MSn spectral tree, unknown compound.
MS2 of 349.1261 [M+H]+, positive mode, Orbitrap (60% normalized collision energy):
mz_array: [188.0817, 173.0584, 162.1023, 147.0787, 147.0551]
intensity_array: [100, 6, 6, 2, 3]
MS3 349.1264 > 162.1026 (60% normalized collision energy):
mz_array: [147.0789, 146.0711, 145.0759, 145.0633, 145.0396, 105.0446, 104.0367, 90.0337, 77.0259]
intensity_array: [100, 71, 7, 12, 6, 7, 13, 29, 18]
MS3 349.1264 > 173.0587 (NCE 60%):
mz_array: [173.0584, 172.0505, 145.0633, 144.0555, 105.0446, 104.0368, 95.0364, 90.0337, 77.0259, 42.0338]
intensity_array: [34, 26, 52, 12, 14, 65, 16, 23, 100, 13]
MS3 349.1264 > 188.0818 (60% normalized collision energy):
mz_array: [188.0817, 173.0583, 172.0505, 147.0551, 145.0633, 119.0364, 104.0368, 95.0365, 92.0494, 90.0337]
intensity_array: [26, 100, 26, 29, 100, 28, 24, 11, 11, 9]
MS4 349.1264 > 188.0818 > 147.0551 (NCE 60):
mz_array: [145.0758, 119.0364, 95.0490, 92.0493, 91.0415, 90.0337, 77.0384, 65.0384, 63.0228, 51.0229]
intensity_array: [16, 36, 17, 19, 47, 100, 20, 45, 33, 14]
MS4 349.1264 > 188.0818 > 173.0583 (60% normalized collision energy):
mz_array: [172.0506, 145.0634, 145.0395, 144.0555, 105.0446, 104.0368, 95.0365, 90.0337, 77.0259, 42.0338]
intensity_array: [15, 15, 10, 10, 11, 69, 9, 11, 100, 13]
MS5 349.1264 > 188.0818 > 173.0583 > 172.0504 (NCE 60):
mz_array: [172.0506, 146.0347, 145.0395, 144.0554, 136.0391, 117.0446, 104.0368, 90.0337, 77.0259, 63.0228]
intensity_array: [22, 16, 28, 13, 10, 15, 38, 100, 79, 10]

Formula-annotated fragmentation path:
C17H16F3N4O+ -(C8H4F3NO)-> C9H12N3+
C17H16F3N4O+ -(C8H9F3N)-> C9H7N3O+
C17H16F3N4O+ -(C7H6F3N)-> C10H10N3O+ -(C2H3N)-> C8H7N2O+
C17H16F3N4O+ -(C7H6F3N)-> C10H10N3O+ -(CH3)-> C9H7N3O+ -(H)-> C9H6N3O+
- Molecular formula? C17H15F3N4O
- Please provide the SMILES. C(=O)(Nc1cccc(C(F)(F)F)c1)Nc1ccc2c(c1)nc(C)n2C
